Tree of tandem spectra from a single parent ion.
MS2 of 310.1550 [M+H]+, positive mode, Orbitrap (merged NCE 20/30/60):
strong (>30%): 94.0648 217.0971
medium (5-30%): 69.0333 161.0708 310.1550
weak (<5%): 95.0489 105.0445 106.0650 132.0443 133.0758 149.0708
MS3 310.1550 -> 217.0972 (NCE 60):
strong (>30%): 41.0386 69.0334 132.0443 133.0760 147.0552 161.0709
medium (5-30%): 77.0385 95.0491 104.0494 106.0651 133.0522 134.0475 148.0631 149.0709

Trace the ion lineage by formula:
C18H20N3O2+ -(C6H7N)-> C12H13N2O2+
1. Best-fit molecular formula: C18H19N3O2
2. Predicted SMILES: Cc1ccc(NC(=O)Nc2ccccc2)cc1N1CCCC1=O
